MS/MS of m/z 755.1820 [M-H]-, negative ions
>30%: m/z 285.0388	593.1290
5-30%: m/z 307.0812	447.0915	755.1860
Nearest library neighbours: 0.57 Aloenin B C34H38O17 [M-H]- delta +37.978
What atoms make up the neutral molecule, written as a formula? C36H36O18
What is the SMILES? O=C(C=Cc1ccc(O)cc1)OC1C(Oc2c(-c3ccc(O)cc3)oc3cc(OC4OC(CO)C(O)C(O)C4O)cc(O)c3c2=O)OC(CO)C(O)C1O
Organisms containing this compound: Ononis vaginalis, Allium victorialis
MS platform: Orbitrap ID-X
Energy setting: 15% (normalized)
